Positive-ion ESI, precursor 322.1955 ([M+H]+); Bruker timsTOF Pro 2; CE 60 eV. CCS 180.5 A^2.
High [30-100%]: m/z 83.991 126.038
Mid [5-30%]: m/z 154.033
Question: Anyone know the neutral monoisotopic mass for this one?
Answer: 321.1875
Question: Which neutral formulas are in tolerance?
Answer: C17H27N3OS (+2.3 ppm), C15H32NO2PS (-2.8 ppm), C10H24FN9S (+7.1 ppm); 19 CHNOPSFCl formulas within 10 ppm
Question: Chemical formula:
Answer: C17H27N3OS
Question: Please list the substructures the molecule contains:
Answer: amide, tertiary amine, thiazole
Question: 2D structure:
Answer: CC(C)c1ncc(C(=O)N2CCCN(C3CCCC3)CC2)s1
